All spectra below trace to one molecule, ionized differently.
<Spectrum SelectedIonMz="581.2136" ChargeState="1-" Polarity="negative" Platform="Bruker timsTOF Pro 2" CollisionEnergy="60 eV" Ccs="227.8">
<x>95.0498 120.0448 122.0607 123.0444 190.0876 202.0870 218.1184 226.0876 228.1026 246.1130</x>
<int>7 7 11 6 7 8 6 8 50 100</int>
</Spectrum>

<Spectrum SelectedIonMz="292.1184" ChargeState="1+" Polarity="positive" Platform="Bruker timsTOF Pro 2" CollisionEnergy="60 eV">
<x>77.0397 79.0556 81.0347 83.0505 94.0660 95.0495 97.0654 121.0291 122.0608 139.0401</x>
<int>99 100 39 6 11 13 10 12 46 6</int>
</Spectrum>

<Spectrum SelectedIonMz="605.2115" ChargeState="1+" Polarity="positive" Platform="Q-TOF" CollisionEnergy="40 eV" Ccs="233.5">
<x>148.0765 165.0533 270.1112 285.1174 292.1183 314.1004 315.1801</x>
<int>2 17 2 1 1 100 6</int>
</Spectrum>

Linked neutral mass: 291.1104 from 581.2136 as [2M-H]-, 291.1111 from 292.1184 as [M+H]+, 291.1111 from 605.2115 as [2M+Na]+
formula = C15H17NO5
fragments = from the [2M+Na]+ precursor, 314.1004 C15H17NNaO5+
smiles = O=C(O)C1c2ccoc2CCN1C(=O)C1CC2CCC1O2
